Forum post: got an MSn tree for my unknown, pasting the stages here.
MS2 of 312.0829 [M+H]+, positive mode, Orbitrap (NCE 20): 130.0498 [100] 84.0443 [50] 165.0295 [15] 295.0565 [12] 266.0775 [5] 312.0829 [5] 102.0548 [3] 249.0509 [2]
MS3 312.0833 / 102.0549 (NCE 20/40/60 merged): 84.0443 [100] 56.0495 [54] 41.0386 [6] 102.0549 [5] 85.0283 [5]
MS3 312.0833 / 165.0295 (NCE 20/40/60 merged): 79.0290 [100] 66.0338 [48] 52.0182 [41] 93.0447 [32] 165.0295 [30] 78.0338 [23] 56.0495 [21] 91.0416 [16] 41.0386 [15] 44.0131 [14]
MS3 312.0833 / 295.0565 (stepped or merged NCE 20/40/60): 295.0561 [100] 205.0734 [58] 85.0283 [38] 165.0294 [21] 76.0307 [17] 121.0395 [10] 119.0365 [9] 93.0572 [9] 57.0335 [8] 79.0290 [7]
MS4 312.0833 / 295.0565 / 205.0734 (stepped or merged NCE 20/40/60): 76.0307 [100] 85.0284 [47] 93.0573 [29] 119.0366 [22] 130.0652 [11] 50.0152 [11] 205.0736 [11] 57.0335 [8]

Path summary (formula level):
C12H14N3O7+, minus C8H6N2O5 gives C4H8NO2+
C12H14N3O7+, minus C5H9NO4 gives C7H5N2O3+
C12H14N3O7+, minus H3N gives C12H11N2O7+, minus CNO4 gives C11H11NO3+
Top-ranked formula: C12H13N3O7
Elucidated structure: NC(CCC(=O)Nc1ccc([N+](=O)[O-])c(C(=O)O)c1)C(=O)O
